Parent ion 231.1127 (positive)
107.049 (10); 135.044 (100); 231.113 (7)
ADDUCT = [M+H]+
FORMULA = C13H14N2O2
FRAGMENTS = 135.044 C8H7O2+, 107.049 C7H7O+
SMILES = Cc1cc(C)n(Cc2ccc(C(=O)O)cc2)n1
INSTRUMENT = Orbitrap ID-X
COLLISION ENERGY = 30% (normalized)
